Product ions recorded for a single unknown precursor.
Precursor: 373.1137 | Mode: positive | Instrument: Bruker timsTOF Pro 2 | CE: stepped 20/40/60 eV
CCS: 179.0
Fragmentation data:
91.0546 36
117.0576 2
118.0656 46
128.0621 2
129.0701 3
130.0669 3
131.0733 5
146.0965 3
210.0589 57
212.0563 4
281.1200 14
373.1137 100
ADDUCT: [M+H]+
FORMULA: C18H17FN4O2S
GROUPS: aniline nitrogen; sulfonamide; benzene ring; pyrimidine; aryl fluoride
SMILES: O=S1(=O)CCCN1c1cccc(CNc2ncnc3ccc(F)cc23)c1
NAME: 2-(3-{[(6-fluoroquinazolin-4-yl)amino]methyl}phenyl)-1lambda6,2-thiazolidine-1,1-dione
